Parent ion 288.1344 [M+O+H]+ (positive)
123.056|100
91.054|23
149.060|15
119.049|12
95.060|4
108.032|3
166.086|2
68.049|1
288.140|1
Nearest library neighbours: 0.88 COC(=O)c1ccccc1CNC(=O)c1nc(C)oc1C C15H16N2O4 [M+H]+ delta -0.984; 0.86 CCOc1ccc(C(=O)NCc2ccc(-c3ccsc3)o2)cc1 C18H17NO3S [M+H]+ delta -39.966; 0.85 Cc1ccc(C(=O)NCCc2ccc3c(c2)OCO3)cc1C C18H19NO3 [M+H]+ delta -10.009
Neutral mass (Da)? 271.1321
Which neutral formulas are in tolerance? C15H17N3O2 (+0.5 ppm), C8H17N9S (-2.0 ppm), C12H21ClF3N (+2.8 ppm), C9H22ClN3O4 (+8.6 ppm), C7H22ClN7S (-8.8 ppm); 20 CHNOPSFCl formulas within 10 ppm
Assigned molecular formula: C15H17N3O2
Assign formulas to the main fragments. 123.056 C6H7N2O+, 119.049 C8H7O+, 95.060 C5H7N2+, 91.054 C7H7+
What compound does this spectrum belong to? 4-[(3-cyclopropyl-1,2,4-oxadiazol-5-yl)methyl]-2,3,4,5-tetrahydro-1,4-benzoxazepine
Top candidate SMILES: c1ccc2c(c1)CN(Cc1nc(C3CC3)no1)CCO2
Instrument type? Bruker timsTOF Pro 2
Which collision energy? stepped 20/40/60 eV
Collision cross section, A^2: 165.1
